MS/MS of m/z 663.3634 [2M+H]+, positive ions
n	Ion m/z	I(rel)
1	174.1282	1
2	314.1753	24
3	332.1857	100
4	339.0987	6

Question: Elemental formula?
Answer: C19H25NO4
Question: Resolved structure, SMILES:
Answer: O=C(C1=CC(O)C(O)C(O)C1)N1CCCCC1Cc1ccccc1
Question: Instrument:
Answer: Bruker timsTOF Pro 2
Question: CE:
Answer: 40 eV
Question: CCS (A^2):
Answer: 248.3
